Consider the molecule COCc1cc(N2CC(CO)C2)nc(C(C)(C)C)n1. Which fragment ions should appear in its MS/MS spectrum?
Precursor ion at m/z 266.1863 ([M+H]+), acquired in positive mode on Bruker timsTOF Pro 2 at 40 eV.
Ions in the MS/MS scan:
93.045;531 C5H5N2+, 94.066;67, 95.061;65 C5H7N2+, 124.076;56, 151.087;131, 161.095;235, 176.119;253 C10H14N3+, 177.125;170, 178.098;54 C9H12N3O+, 192.114;76 C10H14N3O+, 193.121;125, 208.145;999 C11H18N3O+, 219.137;164, 220.145;143 C12H18N3O+, 221.152;73, 235.168;161 C13H21N3O+, 236.140;213 C12H18N3O2+, 250.155;312 C13H20N3O2+, 251.162;192 C13H21N3O2+, 266.187;659 C14H24N3O2+
